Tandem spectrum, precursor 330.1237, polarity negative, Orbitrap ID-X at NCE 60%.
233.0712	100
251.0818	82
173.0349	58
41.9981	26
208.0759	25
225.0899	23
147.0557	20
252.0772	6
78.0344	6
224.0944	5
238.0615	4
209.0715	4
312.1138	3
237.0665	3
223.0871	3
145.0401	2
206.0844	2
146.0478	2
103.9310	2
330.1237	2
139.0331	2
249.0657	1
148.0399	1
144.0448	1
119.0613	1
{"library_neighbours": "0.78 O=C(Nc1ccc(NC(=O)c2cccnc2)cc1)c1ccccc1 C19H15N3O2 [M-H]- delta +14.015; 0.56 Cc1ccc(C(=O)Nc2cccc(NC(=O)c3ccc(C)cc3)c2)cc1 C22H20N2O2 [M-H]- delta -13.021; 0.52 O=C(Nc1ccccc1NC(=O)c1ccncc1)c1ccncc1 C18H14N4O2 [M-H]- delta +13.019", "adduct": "[M-H]-", "neutral_mass": "331.1321", "candidate_formulas": "C15H18ClN7 (-0.7 ppm), C17H21ClF3N (-1.5 ppm), C12H18F5N3O2 (-2.8 ppm), C20H17N3O2 (-3.3 ppm), C11H19FN7O2P (-3.7 ppm); 29 CHNOPSFCl formulas within 5 ppm", "formula": "C20H17N3O2", "neutral_losses": "C6H6 (benzene) to 252.0772", "diagnostic_ions": "41.9981 = cyanate", "smiles": "Cc1cc(NC(=O)c2ccncc2)ccc1NC(=O)c1ccccc1"}
